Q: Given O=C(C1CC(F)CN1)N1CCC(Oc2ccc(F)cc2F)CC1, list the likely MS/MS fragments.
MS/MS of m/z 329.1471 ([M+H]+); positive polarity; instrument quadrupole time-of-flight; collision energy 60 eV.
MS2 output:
>30%: 68.0506 [C4H6N+] 88.0567 [C4H7FN+] | 5-30%: 84.0817 [C5H10N+]
